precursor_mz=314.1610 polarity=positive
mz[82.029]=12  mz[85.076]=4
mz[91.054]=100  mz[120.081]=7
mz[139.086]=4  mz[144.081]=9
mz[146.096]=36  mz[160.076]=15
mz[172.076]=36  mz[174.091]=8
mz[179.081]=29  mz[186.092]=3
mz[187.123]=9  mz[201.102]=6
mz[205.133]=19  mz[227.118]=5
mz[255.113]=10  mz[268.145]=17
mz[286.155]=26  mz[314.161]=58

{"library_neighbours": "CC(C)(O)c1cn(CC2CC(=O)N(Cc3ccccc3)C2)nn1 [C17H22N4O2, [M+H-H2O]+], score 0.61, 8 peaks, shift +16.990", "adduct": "[M+H]+", "neutral_mass": "313.1539", "candidate_formulas": "C16H19N5O2 (-0.5 ppm), C8H21ClFN9O (-1.4 ppm), C10H25Cl2N7 (-3.6 ppm); 13 CHNOPSFCl formulas within 5 ppm", "formula": "C16H19N5O2", "precursor_ion": "C16H20N5O2+", "fragments": "172.076 C11H10NO+; 146.096 C10H12N+; 91.054 C7H7+", "smiles": "Cn1cc(C(=O)NCC2CC(=O)N(Cc3ccccc3)C2)nn1", "instrument": "Orbitrap ID-X", "collision_energy": "NCE 20"}
